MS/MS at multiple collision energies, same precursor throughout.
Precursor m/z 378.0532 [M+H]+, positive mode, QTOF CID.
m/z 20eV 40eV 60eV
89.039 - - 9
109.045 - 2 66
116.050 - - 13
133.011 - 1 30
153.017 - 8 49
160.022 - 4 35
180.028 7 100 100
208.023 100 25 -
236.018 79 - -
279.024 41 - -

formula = C14H11F4N3O3S
smiles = O=C(Cn1c(-c2ccccc2F)csc1=O)NC(=O)NCC(F)(F)F
